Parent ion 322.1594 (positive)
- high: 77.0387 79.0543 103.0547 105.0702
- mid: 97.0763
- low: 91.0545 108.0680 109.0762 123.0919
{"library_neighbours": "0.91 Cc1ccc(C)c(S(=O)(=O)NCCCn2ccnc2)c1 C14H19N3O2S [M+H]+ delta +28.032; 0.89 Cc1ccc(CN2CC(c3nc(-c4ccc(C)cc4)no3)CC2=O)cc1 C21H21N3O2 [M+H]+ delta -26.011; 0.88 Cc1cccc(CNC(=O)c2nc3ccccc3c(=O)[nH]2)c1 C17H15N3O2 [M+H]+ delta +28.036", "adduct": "[M+H]+", "neutral_mass": "321.1511", "formula": "C16H23N3O2S", "fragments": "109.0762 C6H9N2+; 105.0702 C8H9+; 103.0547 C8H7+; 97.0763 C5H9N2+; 77.0387 C6H5+", "diagnostic_ions": "77.0387 = phenyl", "smiles": "C(NS(=O)(=O)c1ccc(C)c(C)c1)C(C)n1nc(C)cc1C", "instrument": "Bruker timsTOF Pro 2", "collision_energy": "60 eV", "ccs": "177.0"}
